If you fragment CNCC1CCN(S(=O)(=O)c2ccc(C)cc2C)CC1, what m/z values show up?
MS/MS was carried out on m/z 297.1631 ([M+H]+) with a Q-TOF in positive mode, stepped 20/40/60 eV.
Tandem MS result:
77.0387 20% C6H5+ | 79.0544 20% C6H7+ | 103.0543 14% C8H7+ | 105.0700 100% C8H9+ | 169.0321 11% C8H9O2S+ | 266.1215 97% C14H20NO2S+ | 268.1188 6% | 297.1632 30% C15H25N2O2S+
Ion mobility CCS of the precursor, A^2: 168.6
